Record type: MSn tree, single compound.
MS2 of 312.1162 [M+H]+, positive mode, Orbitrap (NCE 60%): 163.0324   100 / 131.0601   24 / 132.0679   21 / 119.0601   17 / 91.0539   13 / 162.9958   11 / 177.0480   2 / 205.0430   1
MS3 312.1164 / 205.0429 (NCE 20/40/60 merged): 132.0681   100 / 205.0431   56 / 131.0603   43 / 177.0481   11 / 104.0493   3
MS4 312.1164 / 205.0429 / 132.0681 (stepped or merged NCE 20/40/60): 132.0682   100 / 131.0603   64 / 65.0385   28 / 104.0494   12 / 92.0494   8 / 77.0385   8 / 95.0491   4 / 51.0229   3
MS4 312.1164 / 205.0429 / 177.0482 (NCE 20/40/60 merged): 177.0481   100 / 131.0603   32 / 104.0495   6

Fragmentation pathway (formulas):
C17H18N3OS+, minus C7H9N gives C10H9N2OS+, minus C2HOS gives C8H8N2+
C17H18N3OS+, minus C7H9N gives C10H9N2OS+, minus CO gives C9H9N2S+
- Deduce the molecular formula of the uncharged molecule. C17H17N3OS
- Structure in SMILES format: O=C(CSCc1nc2ccccc2[nH]1)NCc1ccccc1
